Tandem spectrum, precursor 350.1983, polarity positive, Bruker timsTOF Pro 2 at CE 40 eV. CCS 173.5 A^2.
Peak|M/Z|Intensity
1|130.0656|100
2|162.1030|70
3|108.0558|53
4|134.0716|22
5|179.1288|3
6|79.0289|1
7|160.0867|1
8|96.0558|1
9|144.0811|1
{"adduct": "[M+H]+", "candidate_formulas": "C20H23N5O (+2.2 ppm), C12H24F5N5O (+2.6 ppm), C19H28ClN3O (-3.1 ppm), C20H31NS2 (+3.5 ppm), C17H33ClNO2P (-7.8 ppm); 29 CHNOPSFCl formulas within 10 ppm", "formula": "C20H23N5O", "precursor_ion": "C20H24N5O+", "fragments": "179.1288 C9H15N4+; 162.1030 C9H12N3+; 134.0716 C7H8N3+; 130.0656 C9H8N+; 108.0558 C5H6N3+", "diagnostic_ions": "130.0656 = indolylmethyl (quinolinium)", "rdbe": "12", "groups": "amide, benzene ring, indole, piperidine, pyrimidine", "smiles": "O=C(CCc1c[nH]c2ccccc12)NC1CCN(c2ncccn2)CC1", "name": "3-(1H-indol-3-yl)-N-[1-(pyrimidin-2-yl)piperidin-4-yl]propanamide"}
